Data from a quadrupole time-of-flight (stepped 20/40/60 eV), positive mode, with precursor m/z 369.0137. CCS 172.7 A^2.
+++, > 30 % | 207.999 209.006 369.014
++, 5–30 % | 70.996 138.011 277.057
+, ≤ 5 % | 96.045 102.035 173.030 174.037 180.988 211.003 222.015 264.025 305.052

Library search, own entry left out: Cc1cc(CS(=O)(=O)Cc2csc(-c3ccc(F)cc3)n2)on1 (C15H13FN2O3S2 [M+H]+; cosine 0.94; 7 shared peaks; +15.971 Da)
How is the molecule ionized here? [M+H]+
Deduce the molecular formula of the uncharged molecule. C15H13ClN2O3S2
Write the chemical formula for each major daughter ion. 207.999 C10H7ClNS+, 174.037 C10H8NS+
Please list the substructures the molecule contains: sulfone; benzene ring; thiazole; aryl chloride
Enter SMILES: Cc1cc(CS(=O)(=O)Cc2csc(-c3ccccc3Cl)n2)on1
